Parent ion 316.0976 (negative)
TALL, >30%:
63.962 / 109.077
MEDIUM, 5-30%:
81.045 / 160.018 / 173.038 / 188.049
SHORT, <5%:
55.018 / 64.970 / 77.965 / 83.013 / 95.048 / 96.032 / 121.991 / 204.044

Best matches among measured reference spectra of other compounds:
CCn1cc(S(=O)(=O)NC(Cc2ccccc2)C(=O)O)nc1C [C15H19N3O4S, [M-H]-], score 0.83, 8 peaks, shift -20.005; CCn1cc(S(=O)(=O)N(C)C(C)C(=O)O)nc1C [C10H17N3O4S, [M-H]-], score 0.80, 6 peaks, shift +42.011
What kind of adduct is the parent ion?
[M-H]-
Formula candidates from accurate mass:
C12H19N3O5S (+1.1 ppm), C13H15N7OS (-3.2 ppm), C13H21ClN3O2P (-3.5 ppm), C17H16FNO4 (-4.6 ppm); 29 CHNOPSFCl formulas within 5 ppm
What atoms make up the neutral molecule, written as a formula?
C12H19N3O5S
Which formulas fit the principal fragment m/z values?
173.038 C6H9N2O2S-; 109.077 C6H9N2-; 63.962 O2S-
Double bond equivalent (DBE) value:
5
Any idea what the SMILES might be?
C(C(=O)O)C1CN(S(=O)(=O)c2cn(CC)c(C)n2)CCO1
Instrument:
Orbitrap ID-X
Energy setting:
NCE 60
